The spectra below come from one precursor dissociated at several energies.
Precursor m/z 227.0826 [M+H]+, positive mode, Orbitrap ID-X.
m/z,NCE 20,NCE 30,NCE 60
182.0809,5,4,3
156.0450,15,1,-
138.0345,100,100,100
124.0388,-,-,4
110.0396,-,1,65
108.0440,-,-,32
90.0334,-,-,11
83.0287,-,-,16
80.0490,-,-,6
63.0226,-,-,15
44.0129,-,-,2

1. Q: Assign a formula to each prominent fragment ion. 156.0450 C7H7FNO2+, 138.0345 C7H5FNO+, 110.0396 C6H5FN+, 108.0440 C6H6NO+, 90.0334 C6H4N+
2. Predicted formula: C10H11FN2O3
3. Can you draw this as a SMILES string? CCNC(=O)Nc1cccc(F)c1C(=O)O
